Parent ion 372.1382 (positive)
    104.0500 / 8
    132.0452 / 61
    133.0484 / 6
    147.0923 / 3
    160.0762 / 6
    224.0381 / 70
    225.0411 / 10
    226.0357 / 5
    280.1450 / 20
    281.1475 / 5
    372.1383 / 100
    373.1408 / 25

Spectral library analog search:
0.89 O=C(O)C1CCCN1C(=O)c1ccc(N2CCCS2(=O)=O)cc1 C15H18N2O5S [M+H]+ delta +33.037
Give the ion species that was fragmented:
[M+H]+
Candidate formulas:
C19H21N3O3S (+1.5 ppm), C17H26NO4PS (-2.9 ppm), C14H27FNO5PS (-6.0 ppm); 94 CHNOPSFCl formulas within 10 ppm
Top-ranked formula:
C19H21N3O3S
Can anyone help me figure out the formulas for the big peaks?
280.1450 C17H18N3O+, 224.0381 C10H10NO3S+, 160.0762 C10H10NO+, 147.0923 C9H11N2+, 132.0452 C8H6NO+, 104.0500 C7H6N+
Can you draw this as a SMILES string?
O=C(c1ccc(N2CCCS2(=O)=O)cc1)N1CCCC1c1ccncc1
Instrument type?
Bruker timsTOF Pro 2
Collision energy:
stepped 20/40/60 eV
Collision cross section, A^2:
177.5
